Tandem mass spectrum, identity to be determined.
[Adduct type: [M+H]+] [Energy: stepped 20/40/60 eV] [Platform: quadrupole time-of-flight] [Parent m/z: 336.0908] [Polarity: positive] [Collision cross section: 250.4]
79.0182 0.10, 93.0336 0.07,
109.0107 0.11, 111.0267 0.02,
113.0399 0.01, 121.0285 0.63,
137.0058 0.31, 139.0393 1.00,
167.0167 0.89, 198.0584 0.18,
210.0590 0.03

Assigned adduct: [M+H]+. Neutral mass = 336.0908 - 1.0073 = 335.0835 Da.
Formula: C16H17NO5S, +2.3 ppm, RDBE 9 (one of 78 candidates at 10 ppm).
Going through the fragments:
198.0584 C9H12NO2S+, loss of C7H6O3
167.0167 C8H7O2S+, loss of C8H11NO3
139.0393 C7H7O3+, loss of C9H11NO2S
137.0058 C7H5OS+, loss of C9H13NO4
121.0285 C7H5O2+, loss of C9H13NO3S
109.0107 C6H5S+, loss of C10H13NO5
93.0336 C6H5O+, loss of C10H13NO4S
79.0182 C5H3O+, loss of C11H15NO4S
Portions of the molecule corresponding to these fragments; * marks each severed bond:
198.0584 *N(C)C(=O)c1cc2c(s1)CCOC2
167.0167 *C(=O)c1cc2c(s1)CCOC2
139.0393 *Cc1cc(C(=O)O)c(C)o1
137.0058 *c1cc2c(s1)CCOC2
This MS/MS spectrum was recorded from Cc1oc(CN(C)C(=O)c2cc3c(s2)CCOC3)cc1C(=O)O, which has the formula C16H17NO5S.
